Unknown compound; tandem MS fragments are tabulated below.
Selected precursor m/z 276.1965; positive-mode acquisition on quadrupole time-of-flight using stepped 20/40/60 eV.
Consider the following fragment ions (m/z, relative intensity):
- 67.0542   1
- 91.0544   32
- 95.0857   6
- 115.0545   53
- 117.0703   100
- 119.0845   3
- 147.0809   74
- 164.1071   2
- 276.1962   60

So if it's [M+H]+, the molecule itself is 276.1965 - 1.0073 = 275.1892 Da.
For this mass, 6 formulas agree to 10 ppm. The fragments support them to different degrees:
C10H25N7S 0.0 ppm, 3%
C14H26FNO3 -1.6 ppm, 3%
C17H25NO2 +2.5 ppm, 99%
C12H26ClN5 +5.6 ppm, 31%
C10H22FN7O +8.1 ppm, 3%
Preferred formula C17H25NO2 -- +2.5 ppm, RDBE 6, strongest fragment support.
Fragments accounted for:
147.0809 C10H11O+, loss of C7H15NO
119.0845 C9H11+, loss of C8H15NO2
117.0703 C9H9+, loss of C8H17NO2
115.0545 C9H7+, loss of C8H19NO2
95.0857 C7H11+, loss of C10H15NO2
91.0544 C7H7+, loss of C10H19NO2; benzyl/tropylium
Pieces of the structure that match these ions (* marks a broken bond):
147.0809 *Cc1cccc2c1CCOC2
95.0857 *CCC1CCCC1*
Verdict: C1OCCc2c(CNC3CCCC3CCO)cccc21 (formula C17H25NO2).
